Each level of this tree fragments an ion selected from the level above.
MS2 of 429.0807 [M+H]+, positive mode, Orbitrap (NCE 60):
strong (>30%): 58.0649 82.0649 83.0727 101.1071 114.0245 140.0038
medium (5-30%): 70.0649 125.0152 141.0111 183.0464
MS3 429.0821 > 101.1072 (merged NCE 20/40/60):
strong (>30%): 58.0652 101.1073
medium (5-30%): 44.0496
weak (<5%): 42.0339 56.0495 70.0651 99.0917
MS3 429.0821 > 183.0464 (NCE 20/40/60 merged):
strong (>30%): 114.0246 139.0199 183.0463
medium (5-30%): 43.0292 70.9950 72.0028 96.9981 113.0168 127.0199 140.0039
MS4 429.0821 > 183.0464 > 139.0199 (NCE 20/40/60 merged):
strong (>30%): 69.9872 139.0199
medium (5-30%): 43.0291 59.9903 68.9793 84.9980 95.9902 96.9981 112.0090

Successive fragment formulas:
C17H22ClN4O3S2+ -(C12H9ClN2O3S2)-> C5H13N2+
Formula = C17H21ClN4O3S2
Class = Benzenoids > Benzene and substituted derivatives > Benzenesulfonamides
Smiles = Cc1c(Cl)cccc1S(=O)(=O)Nc1nc(CC(=O)N2CCN(C)CC2)cs1
